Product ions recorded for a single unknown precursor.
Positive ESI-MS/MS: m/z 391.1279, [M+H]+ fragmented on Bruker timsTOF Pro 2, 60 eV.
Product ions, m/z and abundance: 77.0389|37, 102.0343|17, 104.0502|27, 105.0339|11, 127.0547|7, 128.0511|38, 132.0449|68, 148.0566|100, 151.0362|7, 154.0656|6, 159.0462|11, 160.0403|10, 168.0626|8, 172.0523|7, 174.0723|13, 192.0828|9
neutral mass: 390.1191
precursor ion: C20H18F3N2O3+
fragments: 132.0449 C8H6NO+; 102.0343 C7H4N+; 77.0389 C6H5+
diagnostic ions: 77.0389 = phenyl
formula: C20H17F3N2O3
rdbe: 12
groups: amide; benzene ring; morpholine; trifluoromethyl
smiles: O=C(Cc1noc2ccccc12)N1CCOC(c2ccccc2C(F)(F)F)C1
